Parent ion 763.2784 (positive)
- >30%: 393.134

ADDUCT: [2M+Na]+
NEUTRAL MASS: 370.1441
FORMULA: C19H19FN4O3
INSTRUMENT: Bruker timsTOF Pro 2
COLLISION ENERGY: 20/40/60 eV combined
CCS: 261.7
